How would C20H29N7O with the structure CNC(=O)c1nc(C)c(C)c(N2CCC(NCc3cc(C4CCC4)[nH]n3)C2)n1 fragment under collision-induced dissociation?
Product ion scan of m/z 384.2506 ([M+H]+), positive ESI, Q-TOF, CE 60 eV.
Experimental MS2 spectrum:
77.039 : 22, 107.061 : 93, 134.072 : 15, 135.092 : 31, 146.072 : 15, 148.088 : 18, 157.077 : 18, 163.098 : 100, 174.103 : 36, 191.130 : 24, 205.109 : 21, 250.166 : 15
CCS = 200.9
